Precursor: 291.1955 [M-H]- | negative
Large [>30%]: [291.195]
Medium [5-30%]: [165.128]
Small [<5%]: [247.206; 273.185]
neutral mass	292.2038
formula	C18H28O3
fragments	247.206 C17H27O-; 165.128 C11H17O-
instrument	Orbitrap ID-X
collision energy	20% (normalized)
